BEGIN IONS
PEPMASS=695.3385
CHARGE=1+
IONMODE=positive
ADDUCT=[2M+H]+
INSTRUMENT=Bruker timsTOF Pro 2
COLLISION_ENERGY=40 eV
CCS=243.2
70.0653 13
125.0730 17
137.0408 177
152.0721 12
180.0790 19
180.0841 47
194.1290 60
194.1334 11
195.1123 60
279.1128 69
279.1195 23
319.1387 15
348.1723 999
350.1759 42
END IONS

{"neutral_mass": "347.1645", "formula": "C18H22FN3O3", "fragments": "348.1723 C18H23FN3O3+, 195.1123 C10H15N2O2+, 194.1290 C10H16N3O+", "smiles": "Cc1ccc(C(=O)NCCNC(=O)C2CC(=O)N(C3CC3)C2)cc1F"}
